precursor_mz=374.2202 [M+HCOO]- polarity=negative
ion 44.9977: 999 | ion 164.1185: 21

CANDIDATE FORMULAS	C18H27N5O (+1.3 ppm), C15H28FN5O2 (-2.1 ppm), C17H32ClN3O (-4.2 ppm); 6 CHNOPSFCl formulas within 5 ppm
FORMULA	C18H27N5O
RDBE	8
SMILES	C1CC2(C1)CN(C(=O)NC1CCCC13CC3)CC2Cn1cnnc1
INSTRUMENT	Orbitrap ID-X
COLLISION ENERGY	60% (normalized)
